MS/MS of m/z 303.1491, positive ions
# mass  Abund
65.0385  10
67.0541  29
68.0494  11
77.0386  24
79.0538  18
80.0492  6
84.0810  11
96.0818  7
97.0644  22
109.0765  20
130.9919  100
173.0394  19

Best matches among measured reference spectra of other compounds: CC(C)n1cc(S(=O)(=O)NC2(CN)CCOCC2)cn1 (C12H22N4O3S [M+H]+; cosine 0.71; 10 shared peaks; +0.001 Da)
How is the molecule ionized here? [M+H]+
Formula: C12H22N4O3S
What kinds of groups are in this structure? primary amine; sulfonamide; imidazole
Structural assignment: c1c(S(=O)(=O)NC2(CN)CCOCC2)ncn1C(C)C
Instrument: Bruker timsTOF Pro 2
Collision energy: 60 eV
CCS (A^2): 170.9
